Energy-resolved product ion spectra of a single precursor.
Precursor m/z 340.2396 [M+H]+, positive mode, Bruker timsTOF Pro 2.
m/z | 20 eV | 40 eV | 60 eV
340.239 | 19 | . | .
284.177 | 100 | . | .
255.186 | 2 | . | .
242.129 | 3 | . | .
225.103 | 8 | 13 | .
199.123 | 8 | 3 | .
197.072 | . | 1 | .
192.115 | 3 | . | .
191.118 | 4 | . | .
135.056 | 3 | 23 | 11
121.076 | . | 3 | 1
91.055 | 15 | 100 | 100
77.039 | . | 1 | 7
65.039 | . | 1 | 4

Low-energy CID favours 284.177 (C17H22N3O+), whereas high-energy CID favours 91.055 (C7H7+).
FRAGMENTS	284.177 C17H22N3O+; 225.103 C14H13N2O+; 135.056 C7H7N2O+; 91.055 C7H7+
FORMULA	C21H29N3O
SMILES	CC(C)N(Cc1ccccc1)C(=O)c1cc(C2CC2)n(C(C)(C)C)n1
